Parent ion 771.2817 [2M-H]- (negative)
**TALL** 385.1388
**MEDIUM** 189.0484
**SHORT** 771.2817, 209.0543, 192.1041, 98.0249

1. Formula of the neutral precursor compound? C18H21F3N2O4
2. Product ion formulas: 209.0543 C7H8F3N2O2-, 189.0484 C7H7F2N2O2-, 98.0249 C4H4NO2-
3. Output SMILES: Cc1cccc(CC(CNC(=O)C2CC(=O)N(CC(F)(F)F)C2)C(=O)O)c1
4. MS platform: Bruker timsTOF Pro 2
5. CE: 20/40/60 eV combined
6. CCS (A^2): 268.6
